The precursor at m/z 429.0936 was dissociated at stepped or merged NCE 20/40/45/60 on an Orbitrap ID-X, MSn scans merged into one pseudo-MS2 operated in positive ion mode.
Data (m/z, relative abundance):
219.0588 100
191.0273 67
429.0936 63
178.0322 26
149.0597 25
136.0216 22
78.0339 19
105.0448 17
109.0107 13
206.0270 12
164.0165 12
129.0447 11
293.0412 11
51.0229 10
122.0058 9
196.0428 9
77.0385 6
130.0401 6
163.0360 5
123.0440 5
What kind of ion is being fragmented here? [M+H]+
From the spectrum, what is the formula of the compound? C21H20N2O4S2
Determine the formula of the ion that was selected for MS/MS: C21H21N2O4S2+
Which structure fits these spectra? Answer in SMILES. CCn1c(SCC(=O)c2ccc3c(c2)OCCO3)nc2sc3c(c2c1=O)CCC3
